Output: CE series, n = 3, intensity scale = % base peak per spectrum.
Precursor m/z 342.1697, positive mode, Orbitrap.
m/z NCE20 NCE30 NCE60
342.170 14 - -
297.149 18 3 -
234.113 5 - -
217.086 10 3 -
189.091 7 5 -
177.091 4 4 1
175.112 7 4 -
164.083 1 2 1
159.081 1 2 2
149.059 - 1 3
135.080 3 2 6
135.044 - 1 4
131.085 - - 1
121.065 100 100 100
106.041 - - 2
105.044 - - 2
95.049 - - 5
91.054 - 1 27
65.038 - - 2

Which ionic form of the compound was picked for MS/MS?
[M+H]+
Formula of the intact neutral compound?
C20H23NO4
Structure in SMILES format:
COc1cccc(CNC(=O)COc2cccc3c2OC(C)(C)C3)c1
